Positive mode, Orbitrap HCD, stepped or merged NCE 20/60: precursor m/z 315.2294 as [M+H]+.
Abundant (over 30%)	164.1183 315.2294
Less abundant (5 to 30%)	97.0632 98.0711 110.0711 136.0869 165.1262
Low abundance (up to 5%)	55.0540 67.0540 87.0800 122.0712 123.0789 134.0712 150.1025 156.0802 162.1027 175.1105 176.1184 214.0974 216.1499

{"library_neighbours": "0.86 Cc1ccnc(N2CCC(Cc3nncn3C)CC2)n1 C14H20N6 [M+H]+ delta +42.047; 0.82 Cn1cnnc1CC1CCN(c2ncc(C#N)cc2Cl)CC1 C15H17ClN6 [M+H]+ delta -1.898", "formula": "C17H26N6", "rdbe": "8", "groups": "piperidine; pyrimidine", "smiles": "CC(C)Cc1cc(N2CCC(Cc3nncn3C)CC2)ncn1"}
